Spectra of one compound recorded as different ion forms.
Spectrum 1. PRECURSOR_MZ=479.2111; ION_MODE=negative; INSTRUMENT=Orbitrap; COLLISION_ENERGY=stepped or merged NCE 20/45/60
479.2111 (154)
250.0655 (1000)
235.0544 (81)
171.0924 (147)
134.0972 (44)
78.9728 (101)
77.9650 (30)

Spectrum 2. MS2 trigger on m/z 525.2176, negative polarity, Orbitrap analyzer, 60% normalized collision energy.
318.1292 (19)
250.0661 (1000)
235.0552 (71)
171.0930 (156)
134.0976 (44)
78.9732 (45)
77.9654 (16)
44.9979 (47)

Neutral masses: 480.2184 from 479.2111 as [M-H]-, 480.2194 from 525.2176 as [M+HCOO]-.
FORMULA: C26H32N4O3S
FRAGMENTS: from the [M-H]- precursor, 250.0655 C11H12N3O2S-, 235.0544 C11H11N2O2S-, 134.0972 C9H12N-, 78.9728 HNO2S-
NAME: 1-[(3,5-DIMETHYL-1-PHENYL-1H-PYRAZOL-4-YL)SULFONYL]-N-(2,4,6-TRIMETHYLPHENYL)PIPERIDINE-4-CARBOXAMIDE
SMILES: Cc1cc(C)c(NC(=O)C2CCN(S(=O)(=O)c3c(C)nn(-c4ccccc4)c3C)CC2)c(C)c1
